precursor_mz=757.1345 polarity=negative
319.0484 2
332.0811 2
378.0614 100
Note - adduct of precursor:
[2M-H]-
Neutral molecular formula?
C15H16F3NO5S
Which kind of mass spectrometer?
Bruker timsTOF Pro 2
CE:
40 eV
Collision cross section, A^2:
259.1
